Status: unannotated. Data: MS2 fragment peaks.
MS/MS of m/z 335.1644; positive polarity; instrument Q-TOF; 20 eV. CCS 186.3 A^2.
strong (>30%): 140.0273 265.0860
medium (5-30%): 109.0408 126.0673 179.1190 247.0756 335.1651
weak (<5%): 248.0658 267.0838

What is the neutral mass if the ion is [M+H]+? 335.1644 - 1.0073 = 334.1571 Da.
Mass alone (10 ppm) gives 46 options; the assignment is C17H23ClN4O, error +3.2 ppm, RDBE 8.
Going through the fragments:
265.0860 C12H14ClN4O+, loss of C5H10
247.0756 C12H12ClN4+, loss of C5H12O
140.0273 C7H7ClN+, loss of C10H17N3O
126.0673 C5H8N3O+, loss of C12H16ClN
Structure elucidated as CCC(CC)n1nc(C)cc1C(=O)NC(C)c1ccc(Cl)cn1; its formula is C17H23ClN4O.
